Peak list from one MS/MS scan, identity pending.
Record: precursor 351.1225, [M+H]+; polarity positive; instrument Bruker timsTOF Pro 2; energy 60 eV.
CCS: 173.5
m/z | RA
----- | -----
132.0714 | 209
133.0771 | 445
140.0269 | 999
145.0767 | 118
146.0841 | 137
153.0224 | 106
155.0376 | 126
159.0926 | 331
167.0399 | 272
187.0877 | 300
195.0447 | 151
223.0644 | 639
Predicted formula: C16H19ClN4O3
Which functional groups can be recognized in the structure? lactam; methoxy; aniline nitrogen; benzene ring; aryl chloride
Best-matching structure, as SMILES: COCCc1noc(CNc2cc(N3CCCC3=O)ccc2Cl)n1
